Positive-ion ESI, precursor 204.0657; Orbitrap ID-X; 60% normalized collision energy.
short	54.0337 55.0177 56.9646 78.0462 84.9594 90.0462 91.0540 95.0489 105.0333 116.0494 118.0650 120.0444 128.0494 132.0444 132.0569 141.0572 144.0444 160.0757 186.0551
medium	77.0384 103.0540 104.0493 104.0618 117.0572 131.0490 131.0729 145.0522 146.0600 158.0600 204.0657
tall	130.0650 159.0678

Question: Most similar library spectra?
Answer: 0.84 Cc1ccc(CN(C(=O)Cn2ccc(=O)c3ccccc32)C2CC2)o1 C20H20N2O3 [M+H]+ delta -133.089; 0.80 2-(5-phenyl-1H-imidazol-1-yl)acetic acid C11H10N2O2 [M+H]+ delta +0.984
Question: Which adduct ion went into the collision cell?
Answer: [M+H]+
Question: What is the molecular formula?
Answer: C11H9NO3
Question: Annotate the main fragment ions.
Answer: 159.0678 C10H9NO+; 158.0600 C10H8NO+; 146.0600 C9H8NO+; 145.0522 C9H7NO+; 131.0729 C9H9N+; 130.0650 C9H8N+; 117.0572 C8H7N+; 77.0384 C6H5+
Question: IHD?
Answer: 8
Question: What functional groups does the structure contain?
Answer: carboxylic acid, benzene ring, pyridine
Question: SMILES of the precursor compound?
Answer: O=C(O)Cn1ccc(=O)c2ccccc21
